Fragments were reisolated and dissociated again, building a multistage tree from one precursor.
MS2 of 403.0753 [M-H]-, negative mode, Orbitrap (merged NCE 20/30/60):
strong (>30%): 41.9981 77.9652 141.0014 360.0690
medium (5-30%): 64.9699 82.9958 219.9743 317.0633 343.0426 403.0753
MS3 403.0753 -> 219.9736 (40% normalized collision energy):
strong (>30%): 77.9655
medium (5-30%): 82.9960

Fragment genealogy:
C14H19N4O6S2- -(C8H13N3O2)-> C6H6NO4S2-
1. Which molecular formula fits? C14H20N4O6S2
2. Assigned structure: COC(=O)c1csc(S(=O)(=O)N2CCN(C(C)C(=O)NC(N)=O)CC2)c1
